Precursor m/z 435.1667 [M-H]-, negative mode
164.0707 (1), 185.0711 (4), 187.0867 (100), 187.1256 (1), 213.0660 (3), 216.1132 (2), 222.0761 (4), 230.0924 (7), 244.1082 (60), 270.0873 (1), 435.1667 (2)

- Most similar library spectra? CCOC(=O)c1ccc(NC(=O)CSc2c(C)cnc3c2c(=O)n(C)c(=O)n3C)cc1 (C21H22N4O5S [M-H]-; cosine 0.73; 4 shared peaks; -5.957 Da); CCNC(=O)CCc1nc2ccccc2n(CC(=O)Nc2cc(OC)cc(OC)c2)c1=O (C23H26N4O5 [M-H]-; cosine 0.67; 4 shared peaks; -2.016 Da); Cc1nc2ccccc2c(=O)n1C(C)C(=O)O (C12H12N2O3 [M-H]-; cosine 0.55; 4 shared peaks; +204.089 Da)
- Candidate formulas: C23H24N4O5 (-1.6 ppm), C19H20F4N8 (-1.7 ppm), C19H33Cl2F3O3 (-4.4 ppm); 98 CHNOPSFCl formulas within 5 ppm
- Formula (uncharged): C23H24N4O5
- Putative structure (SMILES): CCOC(=O)c1cccc(NC(=O)Cn2c(=O)c(CCC(=O)NC)nc3ccccc32)c1
- Library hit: ETHYL 3-(2-{3-[2-(METHYLCARBAMOYL)ETHYL]-2-OXO-1,2-DIHYDROQUINOXALIN-1-YL}ACETAMIDO)BENZOATE
- Instrument: Orbitrap ID-X
- Collision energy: NCE 30%
